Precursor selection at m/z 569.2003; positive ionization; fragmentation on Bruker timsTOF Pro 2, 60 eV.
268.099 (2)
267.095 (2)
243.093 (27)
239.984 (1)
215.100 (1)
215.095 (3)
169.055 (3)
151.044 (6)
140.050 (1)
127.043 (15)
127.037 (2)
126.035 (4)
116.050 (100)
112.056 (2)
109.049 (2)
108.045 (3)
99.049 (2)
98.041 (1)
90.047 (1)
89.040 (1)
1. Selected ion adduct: [2M+H]+
2. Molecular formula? C16H13FN2O2
3. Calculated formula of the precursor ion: C32H27F2N4O4+
4. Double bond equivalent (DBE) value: 11
5. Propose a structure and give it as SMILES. CC(=O)Nc1ccc(OCc2cccc(C#N)c2)c(F)c1
